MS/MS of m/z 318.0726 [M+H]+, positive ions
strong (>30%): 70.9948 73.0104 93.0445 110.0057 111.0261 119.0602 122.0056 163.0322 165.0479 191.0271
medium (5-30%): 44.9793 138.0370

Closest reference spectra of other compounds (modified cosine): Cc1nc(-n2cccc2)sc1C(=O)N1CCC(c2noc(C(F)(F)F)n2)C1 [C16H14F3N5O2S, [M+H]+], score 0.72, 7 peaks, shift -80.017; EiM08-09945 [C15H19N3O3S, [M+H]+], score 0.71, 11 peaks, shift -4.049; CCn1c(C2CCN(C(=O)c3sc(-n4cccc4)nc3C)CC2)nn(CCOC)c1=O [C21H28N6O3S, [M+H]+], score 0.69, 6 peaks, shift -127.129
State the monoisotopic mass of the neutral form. 317.0657
Formula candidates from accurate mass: C13H17FNO3PS (+0.8 ppm), C15H15N3OS2 (-1.0 ppm), C14H11N3O6 (+1.7 ppm), C8H12F4N5O2P (-3.6 ppm), C16H16NO2PS (+4.4 ppm); 32 CHNOPSFCl formulas within 5 ppm
Give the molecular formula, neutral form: C15H15N3OS2
SMILES: Cc1nc(-n2cccc2)sc1C(=O)NCCc1ccsc1
Instrument: Orbitrap ID-X
Energy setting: NCE 60
